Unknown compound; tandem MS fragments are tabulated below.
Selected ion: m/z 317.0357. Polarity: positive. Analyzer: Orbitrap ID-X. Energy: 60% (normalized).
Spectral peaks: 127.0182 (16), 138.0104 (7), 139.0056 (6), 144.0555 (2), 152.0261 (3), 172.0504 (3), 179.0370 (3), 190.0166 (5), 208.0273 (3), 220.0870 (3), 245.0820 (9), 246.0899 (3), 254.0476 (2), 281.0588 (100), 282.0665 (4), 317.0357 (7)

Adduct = [M+H]+
Formula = C15H10Cl2N4
Smiles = Clc1cccc(Nc2nccc(-c3ccnc(Cl)c3)n2)c1
